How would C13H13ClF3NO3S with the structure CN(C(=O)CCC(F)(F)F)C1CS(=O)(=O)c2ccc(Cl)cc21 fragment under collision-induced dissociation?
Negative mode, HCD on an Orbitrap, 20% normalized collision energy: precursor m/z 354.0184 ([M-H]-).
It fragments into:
BEGIN PEAKS
* 192.0217 9
* 230.0048 44
* 230.0375 40
* 250.0440 31
* 252.0396 100
* 270.0502 15
* 354.0181 14
END PEAKS
